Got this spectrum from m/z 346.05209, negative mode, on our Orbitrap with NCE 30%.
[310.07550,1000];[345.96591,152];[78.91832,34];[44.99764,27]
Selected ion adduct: [M+Cl]-. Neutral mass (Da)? 311.0825. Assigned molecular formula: C17H14ClN3O. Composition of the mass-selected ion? C17H14Cl2N3O-. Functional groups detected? amide; benzene ring; aryl chloride. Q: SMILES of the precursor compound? Cc1nc2cc(NC(=O)c3ccc(Cl)cc3)ccc2nc1C.
